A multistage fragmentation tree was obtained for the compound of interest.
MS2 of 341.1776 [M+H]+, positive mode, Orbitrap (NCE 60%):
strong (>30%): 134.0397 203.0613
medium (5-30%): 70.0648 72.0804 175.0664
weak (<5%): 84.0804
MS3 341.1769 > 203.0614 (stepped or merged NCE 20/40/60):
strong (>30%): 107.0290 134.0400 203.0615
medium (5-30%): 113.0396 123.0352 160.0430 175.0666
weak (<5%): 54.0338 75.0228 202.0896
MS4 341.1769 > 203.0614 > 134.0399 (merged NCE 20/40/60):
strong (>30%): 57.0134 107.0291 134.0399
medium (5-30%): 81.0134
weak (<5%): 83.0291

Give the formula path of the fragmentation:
C19H22FN4O+ -(C8H14N2)-> C11H8FN2O+
formula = C19H21FN4O
smiles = Cn1nc(-c2ccc(F)cc2)cc1C(=O)NCC#CCN1CCCC1
